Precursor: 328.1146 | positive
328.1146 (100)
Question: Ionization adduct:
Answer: [M+H]+
Question: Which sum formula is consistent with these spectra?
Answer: C14H21N3O2S2
Question: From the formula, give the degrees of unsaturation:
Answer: 6
Question: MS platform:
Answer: Orbitrap ID-X
Question: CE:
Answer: 20% (normalized)
